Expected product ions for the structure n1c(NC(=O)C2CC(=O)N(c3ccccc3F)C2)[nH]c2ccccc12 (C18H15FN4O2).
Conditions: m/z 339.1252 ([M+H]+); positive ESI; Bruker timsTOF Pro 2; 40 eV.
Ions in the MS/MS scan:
low abundance [≤ 5 %]: 77.0391 / 135.0563 / 200.0823. less abundant [5–30 %]: 216.0770 / 160.0514 / 146.0717 / 170.0717 / 228.0771. abundant [> 30 %]: 188.0825 / 134.0721 / 124.0565.
